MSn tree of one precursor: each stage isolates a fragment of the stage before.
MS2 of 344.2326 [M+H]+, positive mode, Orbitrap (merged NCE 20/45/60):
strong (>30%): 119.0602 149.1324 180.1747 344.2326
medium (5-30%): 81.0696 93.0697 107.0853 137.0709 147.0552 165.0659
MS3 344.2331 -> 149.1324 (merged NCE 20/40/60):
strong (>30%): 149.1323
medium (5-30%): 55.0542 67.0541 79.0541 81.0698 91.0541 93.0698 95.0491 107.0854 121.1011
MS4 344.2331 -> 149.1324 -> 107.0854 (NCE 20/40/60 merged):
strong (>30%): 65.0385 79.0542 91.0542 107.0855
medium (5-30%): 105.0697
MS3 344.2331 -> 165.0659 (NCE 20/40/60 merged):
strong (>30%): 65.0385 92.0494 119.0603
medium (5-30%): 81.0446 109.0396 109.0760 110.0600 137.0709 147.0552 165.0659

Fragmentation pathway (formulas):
C20H30N3O2+ -(C9H13N3O2)-> C11H17+ -(C3H6)-> C8H11+
C20H30N3O2+ -(C12H21N)-> C8H9N2O2+
formula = C20H29N3O2
smiles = C12CC3CC(C1)CC(CN(C)C(=O)c1cn[nH]c1C1CCOC1)(C3)C2
